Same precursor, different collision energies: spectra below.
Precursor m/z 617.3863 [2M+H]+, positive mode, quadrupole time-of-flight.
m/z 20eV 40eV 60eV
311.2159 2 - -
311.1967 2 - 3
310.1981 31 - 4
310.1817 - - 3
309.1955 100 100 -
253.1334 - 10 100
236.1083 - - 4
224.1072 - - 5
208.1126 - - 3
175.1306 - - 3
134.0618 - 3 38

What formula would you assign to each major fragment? 309.1955 C20H25N2O+; 134.0618 C8H8NO+. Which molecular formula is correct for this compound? C20H24N2O. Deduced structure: CC(C)(C)c1ccc2c(c1)CCN2C(=O)c1ccc(CN)cc1.
